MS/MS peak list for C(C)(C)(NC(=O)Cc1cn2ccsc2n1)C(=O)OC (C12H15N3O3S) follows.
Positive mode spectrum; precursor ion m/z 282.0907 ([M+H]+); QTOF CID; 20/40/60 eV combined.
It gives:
# +++ above 30% of base peak
137.0176 [C6H5N2S+] 222.0701 [C10H12N3OS+]
# ++ 5-30%
165.0126 [C7H5N2OS+] 111.0018 282.0915 [C12H16N3O3S+] 164.0284 [C7H6N3S+] 250.0653 [C11H12N3O2S+]
# + below 5%
110.0065
